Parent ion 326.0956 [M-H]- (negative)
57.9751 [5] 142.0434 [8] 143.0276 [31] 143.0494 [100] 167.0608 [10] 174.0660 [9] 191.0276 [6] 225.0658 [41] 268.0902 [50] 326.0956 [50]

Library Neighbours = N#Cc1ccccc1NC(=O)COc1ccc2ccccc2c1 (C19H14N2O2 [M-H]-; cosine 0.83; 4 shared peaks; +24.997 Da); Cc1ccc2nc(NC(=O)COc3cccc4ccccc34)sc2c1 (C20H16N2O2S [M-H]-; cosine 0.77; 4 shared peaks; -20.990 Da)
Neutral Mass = 327.1041
Formula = C17H17N3O2S
Fragments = 268.0902 C15H14N3S-, 143.0494 C10H7O-, 142.0434 C5H8N3S-
Smiles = CC(C)c1nnc(NC(=O)COc2ccc3ccccc3c2)s1
Instrument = Orbitrap ID-X
Collision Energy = 30% (normalized)
